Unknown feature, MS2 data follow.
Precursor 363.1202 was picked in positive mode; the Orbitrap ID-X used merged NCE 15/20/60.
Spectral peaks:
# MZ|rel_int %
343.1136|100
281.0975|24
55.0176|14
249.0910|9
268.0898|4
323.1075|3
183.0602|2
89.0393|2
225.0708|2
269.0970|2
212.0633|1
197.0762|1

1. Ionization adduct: [M+H]+
2. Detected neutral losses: FH (hydrogen fluoride) to 343.1136
3. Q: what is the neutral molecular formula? C20H17F3O3
4. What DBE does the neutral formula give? 11
5. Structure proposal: O=C1CCCC2=C1C(c1ccccc1C(F)(F)F)C1=C(CCCC1=O)O2
